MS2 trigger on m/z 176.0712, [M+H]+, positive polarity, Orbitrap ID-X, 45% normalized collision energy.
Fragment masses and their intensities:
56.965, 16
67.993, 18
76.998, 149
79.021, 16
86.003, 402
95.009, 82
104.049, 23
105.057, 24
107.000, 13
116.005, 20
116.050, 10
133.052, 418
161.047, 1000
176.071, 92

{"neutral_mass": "175.0633", "candidate_formulas": "C7H10FNO3 (-3.1 ppm), C10H9NO2 (+3.4 ppm)", "formula": "C10H9NO2", "neutral_losses": "CH3 (a methyl radical) to 161.047", "rdbe": "7", "smiles": "COc1c[nH]c(=O)c2ccccc12", "name": "4-methoxy-2h-isoquinolin-1-one"}
